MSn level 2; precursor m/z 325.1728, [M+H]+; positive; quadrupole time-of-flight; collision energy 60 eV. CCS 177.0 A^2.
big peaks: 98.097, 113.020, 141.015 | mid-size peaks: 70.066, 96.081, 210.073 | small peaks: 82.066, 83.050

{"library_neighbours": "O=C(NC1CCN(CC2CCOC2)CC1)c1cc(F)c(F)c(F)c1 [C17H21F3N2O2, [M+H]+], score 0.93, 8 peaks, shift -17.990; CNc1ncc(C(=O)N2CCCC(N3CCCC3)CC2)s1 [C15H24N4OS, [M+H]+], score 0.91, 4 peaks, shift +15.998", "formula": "C17H22F2N2O2", "smiles": "O=C(NC1CCN(CC2CCOC2)CC1)c1cc(F)cc(F)c1"}
